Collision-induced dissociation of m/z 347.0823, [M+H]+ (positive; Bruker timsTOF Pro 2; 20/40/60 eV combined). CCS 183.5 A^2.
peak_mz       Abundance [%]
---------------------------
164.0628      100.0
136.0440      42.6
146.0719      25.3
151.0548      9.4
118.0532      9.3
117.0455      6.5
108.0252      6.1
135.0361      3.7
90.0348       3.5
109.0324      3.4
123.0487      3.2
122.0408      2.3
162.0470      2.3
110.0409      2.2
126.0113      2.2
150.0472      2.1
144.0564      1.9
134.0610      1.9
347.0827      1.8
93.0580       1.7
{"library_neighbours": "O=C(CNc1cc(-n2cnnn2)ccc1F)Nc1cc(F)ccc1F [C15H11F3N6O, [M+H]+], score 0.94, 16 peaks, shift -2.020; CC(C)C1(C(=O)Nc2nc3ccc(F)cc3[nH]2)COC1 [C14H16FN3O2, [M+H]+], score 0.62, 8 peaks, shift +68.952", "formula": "C15H12ClFN6O", "smiles": "O=C(CNc1cc(-n2cnnn2)ccc1F)Nc1ccccc1Cl"}
